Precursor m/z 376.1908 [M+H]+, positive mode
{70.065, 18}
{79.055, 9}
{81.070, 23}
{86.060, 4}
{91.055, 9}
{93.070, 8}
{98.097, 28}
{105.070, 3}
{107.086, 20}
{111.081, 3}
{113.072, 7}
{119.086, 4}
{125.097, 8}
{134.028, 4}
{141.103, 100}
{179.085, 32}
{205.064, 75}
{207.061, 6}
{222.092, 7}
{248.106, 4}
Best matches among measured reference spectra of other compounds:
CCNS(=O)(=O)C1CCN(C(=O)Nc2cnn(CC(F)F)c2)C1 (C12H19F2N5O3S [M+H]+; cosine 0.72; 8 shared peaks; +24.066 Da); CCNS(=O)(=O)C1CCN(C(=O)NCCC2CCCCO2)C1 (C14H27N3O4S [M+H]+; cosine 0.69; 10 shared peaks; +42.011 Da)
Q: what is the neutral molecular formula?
C16H29N3O5S
Diagnostic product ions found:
70.065 = pyrrolinium (proline/pyrrolidine immonium)
Degree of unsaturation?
4
Top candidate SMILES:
CCNS(=O)(=O)C1CCN(C(=O)NC2CCOC3(CCOCC3)C2)C1
Instrument:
Bruker timsTOF Pro 2
CE:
40 eV
Collision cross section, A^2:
185.9
